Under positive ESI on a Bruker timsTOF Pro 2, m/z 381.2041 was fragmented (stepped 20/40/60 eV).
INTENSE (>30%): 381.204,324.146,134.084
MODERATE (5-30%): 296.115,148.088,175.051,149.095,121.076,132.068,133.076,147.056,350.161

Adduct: [M+H]+
Neutral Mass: 380.1961
Formula: C20H24N6O2
Rdbe: 12
Groups: amide, tertiary amine, aniline nitrogen, pyridine, piperazine
Smiles: CCc1noc2ncc(C(=O)NCc3ccnc(N4CCN(C)CC4)c3)cc12
